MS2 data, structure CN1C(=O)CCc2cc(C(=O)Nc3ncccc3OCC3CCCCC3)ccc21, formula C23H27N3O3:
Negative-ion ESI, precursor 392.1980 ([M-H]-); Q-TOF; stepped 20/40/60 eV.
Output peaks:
m_z = [392.199, 295.097, 278.094, 135.020]
ab = [100, 25, 23, 69]
annotation = ["C23H26N3O3-", "C16H13N3O3-", "C16H12N3O2-", "C6H3N2O2-"]
